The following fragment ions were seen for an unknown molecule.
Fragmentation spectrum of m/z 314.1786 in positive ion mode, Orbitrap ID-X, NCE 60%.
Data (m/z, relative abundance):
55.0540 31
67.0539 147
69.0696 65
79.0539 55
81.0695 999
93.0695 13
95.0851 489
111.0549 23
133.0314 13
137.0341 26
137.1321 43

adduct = [M+H]+
formula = C16H27NO3S
smiles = O=C(NC1CCS(=O)(=O)CC1)C1CCC2CCCCC2C1
